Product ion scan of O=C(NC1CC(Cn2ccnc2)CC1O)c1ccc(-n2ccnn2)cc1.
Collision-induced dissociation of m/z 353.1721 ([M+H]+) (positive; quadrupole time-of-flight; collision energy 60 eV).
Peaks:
69.045:4 [C3H5N2+]
75.023:9 [C6H3+]
76.031:2 [C6H4+]
81.045:100 [C4H5N2+]
83.060:2 [C4H7N2+]
89.039:36 [C7H5+]
91.056:2
95.061:6 [C5H7N2+]
104.026:23
116.050:59 [C8H6N+]
118.065:5 [C8H8N+]
144.045:44 [C9H6NO+]
Collision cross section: 194.2
